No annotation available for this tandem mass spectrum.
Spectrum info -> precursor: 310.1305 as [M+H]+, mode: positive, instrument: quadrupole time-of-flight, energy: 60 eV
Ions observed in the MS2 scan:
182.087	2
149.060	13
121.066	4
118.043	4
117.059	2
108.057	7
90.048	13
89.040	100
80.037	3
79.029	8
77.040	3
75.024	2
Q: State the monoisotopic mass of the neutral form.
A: 309.1226
Q: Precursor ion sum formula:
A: C16H16N5O2+
Q: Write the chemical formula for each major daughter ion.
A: 149.060 C9H9O2+, 90.048 C7H6+, 89.040 C7H5+
Q: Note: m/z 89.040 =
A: C7H5+
Q: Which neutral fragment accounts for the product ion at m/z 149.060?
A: C7H7N5
Q: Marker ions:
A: 77.040 = phenyl
Q: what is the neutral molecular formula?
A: C16H15N5O2
Q: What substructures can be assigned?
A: amide, methoxy, benzene ring, pyrazole, pyrimidine
Q: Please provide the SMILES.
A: COCc1ccc(C(=O)Nc2cnn(-c3ncccn3)c2)cc1
